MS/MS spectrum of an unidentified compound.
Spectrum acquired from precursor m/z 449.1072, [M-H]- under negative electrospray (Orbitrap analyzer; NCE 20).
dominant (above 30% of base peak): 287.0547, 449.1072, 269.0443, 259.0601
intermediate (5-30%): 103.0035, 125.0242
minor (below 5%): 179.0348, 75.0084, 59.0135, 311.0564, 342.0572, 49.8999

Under [M-H]-, neutral M equals 449.1072 + 1.0073 = 450.1145 Da.
Entry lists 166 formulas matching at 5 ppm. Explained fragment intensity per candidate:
C20H25F3O4S2 -0.4 ppm, 99%
C18H14N10O5 -0.9 ppm, 99%
C21H22O11 -3.9 ppm, 99%
Tie-break: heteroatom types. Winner C21H22O11 (-3.9 ppm, RDBE 11); runner-up C18H14N10O5 needs more element kinds.
With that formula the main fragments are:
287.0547 C15H11O6-, loss of an anhydrohexose (C6H10O5)
269.0443 C15H9O5-, loss of a hexose (C6H12O6)
259.0601 C14H11O5-, loss of C7H10O6
179.0348 C9H7O4-, loss of C12H14O7
125.0242 C6H5O3-, loss of C15H16O8
103.0035 C3H3O4-, loss of C18H18O7
75.0084 C2H3O3-, loss of C19H18O8
Proposed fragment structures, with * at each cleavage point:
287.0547 *Oc1cc(O)cc2c1C(=O)C(O)(Cc1ccc(O)cc1)O2
269.0443 *c1cc(O)cc2c1C(=O)C(O)(Cc1ccc(O)cc1)O2
The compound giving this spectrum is Hovetrichoside C, C21H22O11, SMILES O=C1c2c(OC3OC(CO)C(O)C(O)C3O)cc(O)cc2OC1(O)Cc1ccc(O)cc1.
NPClassifier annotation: Shikimates and Phenylpropanoids; Flavonoids; Aurones
